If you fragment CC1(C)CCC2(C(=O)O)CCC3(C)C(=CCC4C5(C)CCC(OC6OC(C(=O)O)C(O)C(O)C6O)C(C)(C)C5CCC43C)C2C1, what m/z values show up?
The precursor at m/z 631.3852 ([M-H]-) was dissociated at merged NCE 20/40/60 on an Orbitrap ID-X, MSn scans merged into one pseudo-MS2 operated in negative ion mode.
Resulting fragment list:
mz,intensity,formula
55.019,116,C3H3O-
57.034,204,C3H5O-
59.013,90,C2H3O2-
71.013,127,C3H3O2-
72.992,73,C2HO3-
75.008,972,C2H3O3-
85.029,999,C4H5O2-
95.013,132,C5H3O2-
99.008,74,C4H3O3-
113.024,502,C5H5O3-
455.353,161,C30H47O3-
631.385,592,
